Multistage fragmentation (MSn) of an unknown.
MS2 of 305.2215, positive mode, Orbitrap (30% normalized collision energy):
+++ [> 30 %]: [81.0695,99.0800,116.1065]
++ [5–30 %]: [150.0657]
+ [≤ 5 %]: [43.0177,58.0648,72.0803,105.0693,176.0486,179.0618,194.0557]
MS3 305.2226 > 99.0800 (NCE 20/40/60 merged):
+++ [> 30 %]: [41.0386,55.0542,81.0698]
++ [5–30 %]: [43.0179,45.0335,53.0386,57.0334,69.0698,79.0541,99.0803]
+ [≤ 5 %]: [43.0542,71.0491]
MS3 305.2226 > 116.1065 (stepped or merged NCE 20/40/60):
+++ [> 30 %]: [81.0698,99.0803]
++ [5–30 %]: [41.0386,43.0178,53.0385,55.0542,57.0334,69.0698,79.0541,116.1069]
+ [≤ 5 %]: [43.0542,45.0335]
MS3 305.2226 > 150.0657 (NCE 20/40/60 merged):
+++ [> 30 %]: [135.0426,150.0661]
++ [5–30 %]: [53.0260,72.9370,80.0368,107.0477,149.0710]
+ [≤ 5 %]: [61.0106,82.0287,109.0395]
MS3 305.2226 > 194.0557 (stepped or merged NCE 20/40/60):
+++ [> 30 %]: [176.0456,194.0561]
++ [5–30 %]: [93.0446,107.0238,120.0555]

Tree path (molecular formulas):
C18H29N2O2+ -(C12H18N2O)-> C6H11O+
C18H29N2O2+ -(C12H15NO)-> C6H14NO+
Question: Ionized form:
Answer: [M+H]+
Question: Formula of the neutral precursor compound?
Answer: C18H28N2O2
Question: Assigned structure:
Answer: C(NC(=O)NC1CCCOCC1)C(C)(C)c1ccccc1C
